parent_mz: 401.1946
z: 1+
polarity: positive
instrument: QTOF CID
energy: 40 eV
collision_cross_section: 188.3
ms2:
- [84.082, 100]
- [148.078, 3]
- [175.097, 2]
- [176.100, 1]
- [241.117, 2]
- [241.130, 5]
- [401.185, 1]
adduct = [M+Na]+
neutral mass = 378.2056
candidate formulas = C22H26N4O2 (-0.5 ppm), C17H29F3N4S (-3.0 ppm), C21H30O6 (+3.0 ppm), C25H30OS (+9.6 ppm); 50 CHNOPSFCl formulas within 10 ppm
formula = C22H26N4O2
smiles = CCN1CC(CN(C)Cc2nc(Cc3ccccc3)no2)Oc2ccccc21
